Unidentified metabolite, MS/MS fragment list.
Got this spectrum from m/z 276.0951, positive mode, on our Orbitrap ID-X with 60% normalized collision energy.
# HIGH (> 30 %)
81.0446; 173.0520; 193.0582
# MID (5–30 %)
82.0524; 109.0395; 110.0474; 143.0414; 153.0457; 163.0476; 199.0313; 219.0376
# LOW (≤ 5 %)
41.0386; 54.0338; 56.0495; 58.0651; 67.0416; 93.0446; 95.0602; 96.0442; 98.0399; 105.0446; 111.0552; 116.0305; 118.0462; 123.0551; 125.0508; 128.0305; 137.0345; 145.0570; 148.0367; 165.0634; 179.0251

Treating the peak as [M+H]+ leaves a neutral of 276.0951 - 1.0073 = 275.0878 Da.
Q: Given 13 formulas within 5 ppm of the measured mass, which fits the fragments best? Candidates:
C11H12F3N3O2 -1.2 ppm, 99%
C9H17N5OS2 +1.3 ppm, 86%
C14H11F2N3O +2.9 ppm, 72%
C12H16F2NO2P -3.1 ppm, 73%
C8H13N5O6 +4.5 ppm, 85%
m/z 199.0313 cannot arise from C9H17N5OS2, but from C11H12F3N3O2 it is readily C8H5F2N2O2+.
The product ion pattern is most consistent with C11H12F3N3O2 (mass error -1.2 ppm, RDBE 6).
The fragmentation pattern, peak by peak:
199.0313 C8H5F2N2O2+, loss of C3H8FN
193.0582 C7H8F3N2O+, loss of C4H5NO
173.0520 C7H7F2N2O+, loss of C4H6FNO
163.0476 C6H6F3N2+, loss of C5H7NO2
153.0457 C7H6FN2O+, loss of C4H7F2NO
143.0414 C6H5F2N2+, loss of C5H8FNO2
110.0474 C5H6N2O+, loss of C6H7F3NO
109.0395 C5H5N2O+, loss of C6H8F3NO
81.0446 C4H5N2+, loss of C7H8F3NO2
Portions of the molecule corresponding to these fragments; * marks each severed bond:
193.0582 *Nc1cccn(CC(F)(F)F)c1=O
110.0474 *Nc1cccn(*)c1=O
109.0395 *Nc1cccn(*)c1=O
Note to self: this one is O=C(Nc1cccn(CC(F)(F)F)c1=O)NC1CC1, C11H12F3N3O2.
